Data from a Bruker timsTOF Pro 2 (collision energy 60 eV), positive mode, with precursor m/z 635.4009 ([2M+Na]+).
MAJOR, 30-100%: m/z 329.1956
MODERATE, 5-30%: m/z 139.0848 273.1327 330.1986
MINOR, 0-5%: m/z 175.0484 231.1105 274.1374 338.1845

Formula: C16H26N4O2
Fragments: 329.1956 C16H26N4NaO2+; 273.1327 C12H18N4NaO2+; 139.0848 C5H12N2NaO+
Smiles: CC(C)N(CC(N)=O)C(=O)c1cc(C2CC2)n(C(C)(C)C)n1
